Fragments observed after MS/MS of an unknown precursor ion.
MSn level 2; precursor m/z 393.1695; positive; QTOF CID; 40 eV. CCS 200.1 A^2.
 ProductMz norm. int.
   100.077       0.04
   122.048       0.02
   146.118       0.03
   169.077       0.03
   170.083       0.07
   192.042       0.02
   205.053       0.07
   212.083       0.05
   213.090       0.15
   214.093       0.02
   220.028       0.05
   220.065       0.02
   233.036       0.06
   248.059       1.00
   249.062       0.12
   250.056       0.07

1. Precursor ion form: [M+H]+
2. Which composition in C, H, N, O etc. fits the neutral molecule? C19H25ClN4O3
3. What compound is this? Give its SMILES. O1CCN(C(=O)Nc2cnn(-c3ccc(Cl)cc3)c2CC)CC1COCC
